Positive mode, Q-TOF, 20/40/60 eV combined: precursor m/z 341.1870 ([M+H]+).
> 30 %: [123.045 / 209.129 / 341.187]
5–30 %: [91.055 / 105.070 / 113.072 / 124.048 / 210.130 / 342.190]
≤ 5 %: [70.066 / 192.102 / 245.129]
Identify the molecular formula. C20H24N2O3. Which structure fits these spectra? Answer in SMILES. Cc1cc(C)c(C(=O)NC2CCN(C(=O)CCc3ccccc3)C2)o1.
